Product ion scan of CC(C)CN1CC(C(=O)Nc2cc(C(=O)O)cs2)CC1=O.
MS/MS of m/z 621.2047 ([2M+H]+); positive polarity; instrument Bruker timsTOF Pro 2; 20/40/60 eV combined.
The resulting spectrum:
311.1062 (100%) [C14H19N2O4S+]
293.0956 (9%) [C14H17N2O3S+]
208.0067 (4%) [C9H6NO3S+]
126.0008 (6%) [C5H4NOS+]
86.0966 (28%) [C5H12N+]
